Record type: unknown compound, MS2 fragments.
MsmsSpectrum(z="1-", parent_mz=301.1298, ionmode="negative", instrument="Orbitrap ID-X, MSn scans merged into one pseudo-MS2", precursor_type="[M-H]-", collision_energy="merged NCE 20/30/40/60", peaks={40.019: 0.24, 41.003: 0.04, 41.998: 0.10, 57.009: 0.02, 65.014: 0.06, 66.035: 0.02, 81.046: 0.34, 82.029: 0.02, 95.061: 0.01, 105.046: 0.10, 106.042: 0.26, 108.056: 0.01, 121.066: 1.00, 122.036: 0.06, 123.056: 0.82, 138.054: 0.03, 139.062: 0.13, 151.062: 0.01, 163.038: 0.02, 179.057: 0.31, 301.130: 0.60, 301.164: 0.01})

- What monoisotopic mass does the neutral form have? 302.1379
- Which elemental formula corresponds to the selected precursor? C15H17N4O3-
- Peak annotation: 179.057 C7H7N4O2-, 139.062 C5H7N4O-, 122.036 C5H4N3O-, 121.066 C8H9O-, 81.046 C4H5N2-, 65.014 C3HN2-, 41.998 CNO-, 40.019 C2H2N-
- Propose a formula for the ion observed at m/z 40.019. C2H2N-
- Neutral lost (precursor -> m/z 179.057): C8H10O
- Which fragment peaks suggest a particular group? 41.998 = cyanate
- Deduce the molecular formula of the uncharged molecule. C15H18N4O3
- Double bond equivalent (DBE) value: 9
- Substructures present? amide; benzene ring; pyrazole
- Which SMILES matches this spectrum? CCc1ccc(OCC(=O)NNC(=O)c2cc(C)[nH]n2)cc1
